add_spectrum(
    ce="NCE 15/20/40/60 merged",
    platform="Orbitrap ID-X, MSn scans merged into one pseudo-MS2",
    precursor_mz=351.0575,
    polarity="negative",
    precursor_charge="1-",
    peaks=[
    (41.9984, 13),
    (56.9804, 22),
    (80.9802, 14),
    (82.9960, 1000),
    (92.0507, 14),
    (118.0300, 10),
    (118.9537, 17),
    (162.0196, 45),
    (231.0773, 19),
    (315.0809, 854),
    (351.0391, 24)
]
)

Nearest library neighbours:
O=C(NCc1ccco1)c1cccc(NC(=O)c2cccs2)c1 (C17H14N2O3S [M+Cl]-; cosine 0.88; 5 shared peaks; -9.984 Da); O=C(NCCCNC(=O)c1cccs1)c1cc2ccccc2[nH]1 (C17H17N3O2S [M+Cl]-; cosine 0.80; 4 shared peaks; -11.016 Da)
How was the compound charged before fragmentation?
[M+Cl]-
Give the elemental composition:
C16H16N2O3S
What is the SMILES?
c1(NC(=O)c2cccs2)ccc(C(=O)N2CCOCC2)cc1
